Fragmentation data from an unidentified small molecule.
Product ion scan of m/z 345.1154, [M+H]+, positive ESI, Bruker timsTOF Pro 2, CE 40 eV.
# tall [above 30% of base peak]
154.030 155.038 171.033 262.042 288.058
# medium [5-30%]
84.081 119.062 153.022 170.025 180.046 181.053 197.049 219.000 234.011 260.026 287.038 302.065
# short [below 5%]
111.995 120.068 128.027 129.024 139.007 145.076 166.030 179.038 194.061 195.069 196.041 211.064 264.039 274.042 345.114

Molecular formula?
C14H21ClN4O2S
What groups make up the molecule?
tertiary amine, sulfonamide, pyridine, piperazine, aryl chloride
Assigned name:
3-chloro-5-[(4-cyclopropylpiperazin-1-yl)sulfonyl]-N-ethylpyridin-2-amine
What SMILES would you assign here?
CCNc1ncc(S(=O)(=O)N2CCN(C3CC3)CC2)cc1Cl
